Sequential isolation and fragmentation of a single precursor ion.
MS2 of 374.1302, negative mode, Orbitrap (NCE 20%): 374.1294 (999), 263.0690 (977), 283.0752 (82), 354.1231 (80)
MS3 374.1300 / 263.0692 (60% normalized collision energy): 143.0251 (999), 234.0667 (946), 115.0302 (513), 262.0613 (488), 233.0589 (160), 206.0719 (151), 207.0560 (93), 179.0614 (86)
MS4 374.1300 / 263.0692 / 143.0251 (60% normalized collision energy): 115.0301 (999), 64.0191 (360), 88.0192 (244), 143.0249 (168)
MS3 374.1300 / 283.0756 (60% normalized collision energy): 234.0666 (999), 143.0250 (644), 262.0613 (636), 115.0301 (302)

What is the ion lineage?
C22H17FN3O2-, minus C7H8F gives C15H9N3O2-, minus C7H6NO gives C8H3N2O-
- What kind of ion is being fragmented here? [M-H]-
- Molecular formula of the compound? C22H18FN3O2
- Which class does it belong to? Organoheterocyclic compounds > Diazanaphthalenes > Benzodiazines
- Report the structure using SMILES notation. c1cccc(COc2ccc3c(Nc4cc(O)c(C)cc4F)ncnc3c2)c1
